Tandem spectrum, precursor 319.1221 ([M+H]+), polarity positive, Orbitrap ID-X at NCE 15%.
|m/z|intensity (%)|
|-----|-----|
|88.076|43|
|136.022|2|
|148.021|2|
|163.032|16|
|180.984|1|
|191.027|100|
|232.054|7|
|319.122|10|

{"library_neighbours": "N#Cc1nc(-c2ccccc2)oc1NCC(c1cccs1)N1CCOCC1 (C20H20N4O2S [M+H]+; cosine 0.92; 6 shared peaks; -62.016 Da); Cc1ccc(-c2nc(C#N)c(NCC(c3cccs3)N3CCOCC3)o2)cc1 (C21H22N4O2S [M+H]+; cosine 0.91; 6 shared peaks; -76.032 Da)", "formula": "C15H18N4O2S", "precursor_ion": "C15H19N4O2S+", "smiles": "Cc1nc(C#N)c(NCC(c2cccs2)N2CCOCC2)o1"}
